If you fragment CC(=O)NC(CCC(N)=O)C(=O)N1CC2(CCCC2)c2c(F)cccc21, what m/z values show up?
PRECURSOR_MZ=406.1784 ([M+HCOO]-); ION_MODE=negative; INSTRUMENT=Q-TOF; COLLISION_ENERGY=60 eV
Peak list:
{"ions": [[82.0293,46,"C4H4NO-"],[109.0406,581,"C5H5N2O-"],[127.0516,1000,"C5H7N2O2-"],[190.1039,225,"C12H13FN-"]]}
